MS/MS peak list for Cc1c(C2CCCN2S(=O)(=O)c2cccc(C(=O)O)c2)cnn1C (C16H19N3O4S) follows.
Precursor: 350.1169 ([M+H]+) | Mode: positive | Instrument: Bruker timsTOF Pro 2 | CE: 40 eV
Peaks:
121.0291;1.00
184.9912;0.32
254.0489;0.22
149.0353;0.18
123.0923;0.11
122.0721;0.10
105.0341;0.10
164.1190;0.10
263.0493;0.09
137.0953;0.06
168.9962;0.06
147.0926;0.05
CCS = 171.4
